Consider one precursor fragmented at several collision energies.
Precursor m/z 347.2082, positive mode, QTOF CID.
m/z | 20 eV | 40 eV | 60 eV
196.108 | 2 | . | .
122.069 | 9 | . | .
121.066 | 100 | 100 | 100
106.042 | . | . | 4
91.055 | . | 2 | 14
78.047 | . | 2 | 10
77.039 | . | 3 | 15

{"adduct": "[M+H]+", "fragments": "121.066 C8H9O+; 91.055 C7H7+; 78.047 C6H6+; 77.039 C6H5+", "formula": "C18H26N4O3", "smiles": "COc1ccc(CN(C)C(=O)NCCCc2nc(C(C)C)no2)cc1"}
